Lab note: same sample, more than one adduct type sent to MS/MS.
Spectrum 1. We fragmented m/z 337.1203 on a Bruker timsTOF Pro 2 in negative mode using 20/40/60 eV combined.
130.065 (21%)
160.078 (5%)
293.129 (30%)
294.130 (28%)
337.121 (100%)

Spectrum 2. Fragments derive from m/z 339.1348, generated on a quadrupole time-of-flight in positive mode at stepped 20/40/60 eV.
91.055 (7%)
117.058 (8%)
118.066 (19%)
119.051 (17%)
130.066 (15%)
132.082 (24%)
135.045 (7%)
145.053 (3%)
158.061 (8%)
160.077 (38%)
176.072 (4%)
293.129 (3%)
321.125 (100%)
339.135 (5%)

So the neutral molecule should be 338.1276 from 337.1203 as [M-H]-; 338.1275 from 339.1348 as [M+H]+.
Formula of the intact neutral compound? C19H18N2O4. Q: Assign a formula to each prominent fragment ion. from the [M-H]- precursor, 293.129 C18H17N2O2-; 160.078 C10H10NO-; 130.065 C9H8N-. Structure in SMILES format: c1cc(CNC(=O)C2CC(=O)N(C)c3ccccc32)cc(C(=O)O)c1. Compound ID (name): 3-{[(1-methyl-2-oxo-1,2,3,4-tetrahydroquinolin-4-yl)formamido]methyl}benzoic acid.
